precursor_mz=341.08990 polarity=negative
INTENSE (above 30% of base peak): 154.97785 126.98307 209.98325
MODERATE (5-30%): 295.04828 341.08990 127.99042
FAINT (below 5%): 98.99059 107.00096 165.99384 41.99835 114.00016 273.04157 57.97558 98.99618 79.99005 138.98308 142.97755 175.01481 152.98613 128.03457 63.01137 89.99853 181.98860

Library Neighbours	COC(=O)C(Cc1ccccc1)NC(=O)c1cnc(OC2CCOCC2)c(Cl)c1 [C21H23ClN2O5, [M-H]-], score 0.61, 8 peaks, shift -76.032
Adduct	[M-H]-
Candidate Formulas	C9H20ClN6O4P (-0.1 ppm), C16H20ClFN2OS (+0.8 ppm), C18H24Cl2S (-1.2 ppm), C15H19ClN2O5 (-3.1 ppm), C13H18ClF3N2O3 (+4.0 ppm); 41 CHNOPSFCl formulas within 5 ppm
Formula	C15H19ClN2O5
Fragments	295.04828 C13H12ClN2O4-, 209.98325 C8H3ClN2O3-, 154.97785 C6H2ClNO2-, 127.99042 C5H3ClNO-, 126.98307 C5H2ClNO-
Smiles	CCOC(=O)CNC(=O)c1cnc(OC2CCOCC2)c(Cl)c1
Instrument	Orbitrap ID-X, MSn scans merged into one pseudo-MS2
Collision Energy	NCE 20/30/40/60 merged
